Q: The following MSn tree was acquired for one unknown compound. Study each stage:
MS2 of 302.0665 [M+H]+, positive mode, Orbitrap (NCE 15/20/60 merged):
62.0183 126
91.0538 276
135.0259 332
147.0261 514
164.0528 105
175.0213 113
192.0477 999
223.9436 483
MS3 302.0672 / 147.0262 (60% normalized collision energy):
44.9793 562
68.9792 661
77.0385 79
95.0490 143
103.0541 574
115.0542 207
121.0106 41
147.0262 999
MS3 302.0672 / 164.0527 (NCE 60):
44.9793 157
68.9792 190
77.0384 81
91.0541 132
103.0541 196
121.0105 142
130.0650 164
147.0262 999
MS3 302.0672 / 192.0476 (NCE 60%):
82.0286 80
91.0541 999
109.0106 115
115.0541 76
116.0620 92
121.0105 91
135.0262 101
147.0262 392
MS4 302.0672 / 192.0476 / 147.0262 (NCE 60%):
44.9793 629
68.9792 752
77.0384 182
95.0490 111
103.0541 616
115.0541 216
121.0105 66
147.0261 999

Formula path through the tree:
C16H16NOS2+, minus C7H9NOS gives C9H7S+
C16H16NOS2+, minus C7H6OS gives C9H10NS+
C16H16NOS2+, minus C6H6S gives C10H10NOS+, minus CH3NO gives C9H7S+
So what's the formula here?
C16H15NOS2
Name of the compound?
3,3-bis(phenylsulfanyl)-2-pyrrolidinone
SMILES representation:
O=C1NCCC1(Sc1ccccc1)Sc1ccccc1
